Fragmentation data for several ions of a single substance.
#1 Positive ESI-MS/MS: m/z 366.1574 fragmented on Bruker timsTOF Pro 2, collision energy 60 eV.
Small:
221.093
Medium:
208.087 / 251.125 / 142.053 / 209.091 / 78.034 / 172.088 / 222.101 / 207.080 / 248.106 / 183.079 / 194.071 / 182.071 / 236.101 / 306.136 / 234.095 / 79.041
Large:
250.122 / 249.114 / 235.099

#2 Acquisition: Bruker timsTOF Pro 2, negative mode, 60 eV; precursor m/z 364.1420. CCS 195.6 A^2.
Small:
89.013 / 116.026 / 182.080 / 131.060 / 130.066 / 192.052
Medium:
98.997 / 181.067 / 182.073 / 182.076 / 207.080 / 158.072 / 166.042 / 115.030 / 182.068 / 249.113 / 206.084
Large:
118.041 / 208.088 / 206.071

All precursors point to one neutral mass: 365.1501 from 366.1574 as [M+H]+; 365.1493 from 364.1420 as [M-H]-.
- So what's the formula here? C19H19N5O3
- Assign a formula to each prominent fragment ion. from the [M-H]- precursor, 249.113 C15H13N4-; 206.071 C13H8N3-; 182.073 C11H8N3-; 98.997 C3HNO3-
- Compound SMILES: COC(=O)CNC(=O)c1cc(C2CC2)nc2c1c(C)nn2-c1ccccn1
